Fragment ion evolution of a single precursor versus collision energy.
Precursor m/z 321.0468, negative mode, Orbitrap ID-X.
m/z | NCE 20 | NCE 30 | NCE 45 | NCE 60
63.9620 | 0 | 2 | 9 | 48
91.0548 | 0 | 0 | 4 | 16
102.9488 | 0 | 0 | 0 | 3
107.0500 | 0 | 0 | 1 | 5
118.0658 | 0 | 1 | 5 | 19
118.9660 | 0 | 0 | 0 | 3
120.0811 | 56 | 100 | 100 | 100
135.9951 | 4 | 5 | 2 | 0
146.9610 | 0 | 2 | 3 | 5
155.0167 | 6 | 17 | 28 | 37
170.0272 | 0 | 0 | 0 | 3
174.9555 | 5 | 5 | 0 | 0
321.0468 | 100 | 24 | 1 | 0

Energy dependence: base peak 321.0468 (C15H14ClN2O2S-) at low CE -> 120.0811 (C8H10N-) at high CE.
{"adduct": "[M-H]-", "formula": "C15H15ClN2O2S", "name": "(E)-4-chloro-N-methyl-N'-tosylbenzimidamide", "smiles": "CN=C(NS(=O)(=O)c1ccc(C)cc1)c1ccc(Cl)cc1"}
